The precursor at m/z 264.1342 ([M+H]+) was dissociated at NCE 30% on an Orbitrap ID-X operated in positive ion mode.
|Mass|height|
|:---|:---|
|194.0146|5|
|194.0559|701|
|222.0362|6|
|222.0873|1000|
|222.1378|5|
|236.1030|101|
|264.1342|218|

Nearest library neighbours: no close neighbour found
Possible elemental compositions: C13H17N3O3 (-0.3 ppm), C11H19F2N3S (+0.6 ppm), C10H18FN3O4 (-4.6 ppm), C8H17F4N3O2 (+4.7 ppm); 6 CHNOPSFCl formulas within 5 ppm
Write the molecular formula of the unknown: C13H17N3O3
Major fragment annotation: 236.1030 C11H14N3O3+, 222.0873 C10H12N3O3+, 194.0559 C8H8N3O3+
Annotation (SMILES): CCOC(=O)c1cc(=O)[nH]c2c1c(C)nn2C(C)C
